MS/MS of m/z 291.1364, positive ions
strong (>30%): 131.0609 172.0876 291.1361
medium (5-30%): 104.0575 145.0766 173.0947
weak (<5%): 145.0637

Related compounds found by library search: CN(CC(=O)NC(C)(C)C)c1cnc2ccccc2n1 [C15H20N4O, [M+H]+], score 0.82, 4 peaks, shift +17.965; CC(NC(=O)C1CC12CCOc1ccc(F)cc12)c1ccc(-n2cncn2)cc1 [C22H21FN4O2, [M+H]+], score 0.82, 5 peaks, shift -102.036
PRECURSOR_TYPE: [M+H]+
Top-ranked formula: C16H14N6
Fragment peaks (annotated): 173.0947 C10H11N3+; 172.0876 C10H10N3+; 145.0637 C8H7N3+; 131.0609 C8H7N2+
Please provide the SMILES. CC(Nc1ncccc1C#N)c1ccc(-n2cncn2)cc1
MS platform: Bruker timsTOF Pro 2
Energy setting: 20/40/60 eV combined
CCS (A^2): 181.4
